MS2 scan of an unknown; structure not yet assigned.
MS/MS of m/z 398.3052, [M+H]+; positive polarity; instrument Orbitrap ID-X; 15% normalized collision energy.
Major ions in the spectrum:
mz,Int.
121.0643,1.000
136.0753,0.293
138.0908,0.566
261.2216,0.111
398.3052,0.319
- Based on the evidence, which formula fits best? C26H39NO2
- So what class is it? Benzenoids > Phenol ethers
- So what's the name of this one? FZ9FWW7N2Q
- Elucidated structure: CCC=CCC=CCC=CCCCCCCCC(=O)NCc1cccc(OC)c1
- Which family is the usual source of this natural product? Brassicaceae
